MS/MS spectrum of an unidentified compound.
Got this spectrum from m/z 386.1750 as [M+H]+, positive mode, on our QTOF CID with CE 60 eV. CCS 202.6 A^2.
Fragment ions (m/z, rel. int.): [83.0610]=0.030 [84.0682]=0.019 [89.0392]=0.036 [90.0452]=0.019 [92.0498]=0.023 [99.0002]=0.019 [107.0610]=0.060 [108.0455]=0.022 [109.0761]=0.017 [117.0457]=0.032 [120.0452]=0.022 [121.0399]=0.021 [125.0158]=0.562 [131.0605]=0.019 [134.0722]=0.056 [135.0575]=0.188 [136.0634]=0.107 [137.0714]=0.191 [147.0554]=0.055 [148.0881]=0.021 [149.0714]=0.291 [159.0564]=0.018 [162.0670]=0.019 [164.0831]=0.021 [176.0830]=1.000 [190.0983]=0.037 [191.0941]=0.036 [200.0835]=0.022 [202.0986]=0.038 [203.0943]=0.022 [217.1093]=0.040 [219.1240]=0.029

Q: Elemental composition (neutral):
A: C20H24ClN5O
Q: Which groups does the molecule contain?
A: tertiary amine; aniline nitrogen; benzene ring; piperazine; furan; pyrimidine; aryl chloride
Q: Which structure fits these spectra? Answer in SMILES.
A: Cc1oc2nc(CN3CCN(Cc4ccc(Cl)cc4)CC3)nc(N)c2c1C
